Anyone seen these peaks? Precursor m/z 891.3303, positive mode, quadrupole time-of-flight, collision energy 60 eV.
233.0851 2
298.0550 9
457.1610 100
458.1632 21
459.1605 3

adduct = [2M+Na]+
formula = C22H30N2O3S2
fragments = 298.0550 C11H17NNaO3S2+
smiles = CC(C)C1CN(S(=O)(=O)c2ccc(CCNC(=O)C(C)(C)C)s2)c2ccccc21
